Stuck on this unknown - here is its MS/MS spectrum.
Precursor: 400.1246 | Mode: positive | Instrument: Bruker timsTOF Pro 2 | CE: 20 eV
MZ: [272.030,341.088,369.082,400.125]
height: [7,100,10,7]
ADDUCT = [M+H]+
NEUTRAL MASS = 399.1165
PRECURSOR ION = C19H19FN5O2S+
FRAGMENTS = 369.082 C18H14FN4O2S+, 341.088 C17H14FN4OS+, 272.030 C13H7FN3OS+
NEUTRAL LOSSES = CH5N (methylamine) to 369.082
FORMULA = C19H18FN5O2S
RDBE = 13
GROUPS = amide; benzene ring; pyrrolidine; thiophene; aryl fluoride
SMILES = CNC(=O)C1CCCN1C(=O)c1nc(-c2cccs2)n(-c2cccc(F)c2)n1
NAME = (2S)-1-[1-(3-fluorophenyl)-5-(thiophen-2-yl)-1H-1,2,4-triazole-3-carbonyl]-N-methylpyrrolidine-2-carboxamide
